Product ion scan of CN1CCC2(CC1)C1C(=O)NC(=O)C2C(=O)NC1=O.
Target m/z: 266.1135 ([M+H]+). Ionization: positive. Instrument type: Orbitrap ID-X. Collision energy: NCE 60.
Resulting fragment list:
above 30% of base peak	70.065 [C4H8N+] / 110.096 [C7H12N+] / 136.076 [C8H10NO+] / 164.070 [C9H10NO2+]
5-30%	42.034 [C2H4N+] / 44.049 [C2H6N+] / 58.065 [C3H8N+] / 94.065 [C6H8N+] / 95.049 / 108.081 [C7H10N+] / 112.076 [C6H10NO+] / 124.076 [C7H10NO+] / 138.091 [C8H12NO+] / 152.070 [C8H10NO2+] / 153.102 [C8H13N2O+] / 162.055 [C9H8NO2+] / 166.050 [C8H8NO3+] / 195.076 [C9H11N2O3+] / 223.108 [C11H15N2O3+] / 266.113 [C12H16N3O4+]
